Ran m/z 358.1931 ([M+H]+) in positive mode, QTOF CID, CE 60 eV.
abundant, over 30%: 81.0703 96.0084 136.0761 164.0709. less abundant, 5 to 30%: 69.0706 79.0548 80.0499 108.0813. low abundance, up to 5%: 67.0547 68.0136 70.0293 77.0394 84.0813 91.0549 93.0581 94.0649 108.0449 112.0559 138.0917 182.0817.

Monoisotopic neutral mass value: 357.1853. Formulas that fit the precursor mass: C21H28NO2P (+0.2 ppm), C20H24FN3O2 (+1.6 ppm), C18H29FNO3P (-3.0 ppm), C15H33ClNO4P (+6.3 ppm), C14H29ClFN3O4 (+7.7 ppm); 48 CHNOPSFCl formulas within 10 ppm. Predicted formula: C20H24FN3O2. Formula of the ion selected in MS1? C20H25FN3O2+. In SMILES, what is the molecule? O=C(c1coc(C2CCCC2)n1)N1CCC(Nc2ccc(F)cc2)CC1.
